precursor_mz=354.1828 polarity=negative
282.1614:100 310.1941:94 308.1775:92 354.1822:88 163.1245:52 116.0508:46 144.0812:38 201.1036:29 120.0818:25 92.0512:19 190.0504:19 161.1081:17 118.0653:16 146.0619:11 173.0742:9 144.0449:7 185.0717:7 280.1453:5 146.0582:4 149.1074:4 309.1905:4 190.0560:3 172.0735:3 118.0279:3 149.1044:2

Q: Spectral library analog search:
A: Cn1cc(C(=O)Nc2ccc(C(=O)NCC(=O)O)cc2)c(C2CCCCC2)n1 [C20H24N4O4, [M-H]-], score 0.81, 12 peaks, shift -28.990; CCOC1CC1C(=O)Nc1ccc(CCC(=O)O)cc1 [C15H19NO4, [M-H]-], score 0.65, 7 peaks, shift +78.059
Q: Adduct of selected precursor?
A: [M-H]-
Q: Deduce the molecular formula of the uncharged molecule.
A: C20H25N3O3
Q: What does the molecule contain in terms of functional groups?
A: carboxylic acid; amide; benzene ring; pyrazole
Q: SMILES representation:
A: O=C(O)CCc1ccc(NC(=O)c2cn(C)nc2C2CCCCC2)cc1
Q: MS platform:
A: Bruker timsTOF Pro 2
Q: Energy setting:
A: 40 eV
Q: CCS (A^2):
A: 192.0
